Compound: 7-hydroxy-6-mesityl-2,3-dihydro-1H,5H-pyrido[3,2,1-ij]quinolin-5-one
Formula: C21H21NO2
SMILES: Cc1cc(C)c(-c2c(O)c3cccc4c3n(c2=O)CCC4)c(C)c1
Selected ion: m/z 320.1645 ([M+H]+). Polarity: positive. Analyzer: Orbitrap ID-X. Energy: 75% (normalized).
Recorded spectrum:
5-30%: 104.0489, 119.0849, 160.0757, 231.1040, 246.1281, 286.1219, 292.1328, 320.1642
above 30% of base peak: 132.0439, 272.1065, 275.1306
